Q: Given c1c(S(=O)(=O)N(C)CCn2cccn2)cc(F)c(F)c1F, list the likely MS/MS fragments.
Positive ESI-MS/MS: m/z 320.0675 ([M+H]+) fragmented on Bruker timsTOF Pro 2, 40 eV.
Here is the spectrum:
81.014 <2>
131.011 <100> C6H2F3+
147.006 <3>
150.983 <8> C5H2F3S+
159.017 <45>
194.973 <58> C6H2F3O2S+
252.031 <7> C9H9F3NO2S+
